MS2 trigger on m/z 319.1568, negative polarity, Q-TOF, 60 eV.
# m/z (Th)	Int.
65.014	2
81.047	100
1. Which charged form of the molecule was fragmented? [M-H]-
2. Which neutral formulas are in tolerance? C11H22ClFN8 (+0.2 ppm), C19H20N4O (+1.1 ppm), C15H25FO6 (+1.7 ppm), C8H23ClF2N8O (-3.3 ppm); 31 CHNOPSFCl formulas within 10 ppm
3. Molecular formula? C19H20N4O
4. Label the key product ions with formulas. 81.047 C4H5N2-
5. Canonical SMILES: CCn1nc(C)cc1C(=O)Nc1ccc(Cc2ccncc2)cc1
